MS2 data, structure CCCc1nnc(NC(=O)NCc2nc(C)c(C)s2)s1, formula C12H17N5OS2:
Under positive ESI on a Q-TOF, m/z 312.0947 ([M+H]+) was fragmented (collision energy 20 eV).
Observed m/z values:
(126.0379 m/z, 0.89)  (143.0640 m/z, 0.62)  (144.0607 m/z, 0.44)  (146.0531 m/z, 0.05)  (151.0764 m/z, 0.28)  (169.0430 m/z, 1.00)  (170.0400 m/z, 0.71)  (171.0388 m/z, 0.09)
CCS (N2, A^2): 174.0
